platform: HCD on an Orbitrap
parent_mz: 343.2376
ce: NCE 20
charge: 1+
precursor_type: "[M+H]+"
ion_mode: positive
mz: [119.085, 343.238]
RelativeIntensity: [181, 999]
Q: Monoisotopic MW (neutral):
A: 342.2307
Q: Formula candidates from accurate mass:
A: C18H34ClF3 (+0.6 ppm), C21H30N2O2 (-1.2 ppm), C13H32ClFN6O (-2.0 ppm), C16H33F3N2S (-3.9 ppm), C18H31FN2O3 (-4.5 ppm); 11 CHNOPSFCl formulas within 5 ppm
Q: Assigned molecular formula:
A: C21H30N2O2
Q: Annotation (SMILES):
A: Cc1ccc(C)cc1CN1C2CCC1CC1(C2)CN(C)C(=O)C(C)O1
